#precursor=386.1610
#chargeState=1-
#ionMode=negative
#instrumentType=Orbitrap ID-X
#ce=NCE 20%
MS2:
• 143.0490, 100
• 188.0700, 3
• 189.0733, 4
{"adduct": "[M-H]-", "formula": "C21H25NO6", "smiles": "CC(=O)NC1C(Oc2cccc3ccccc23)OC2COC(C)(C)OC2C1O"}
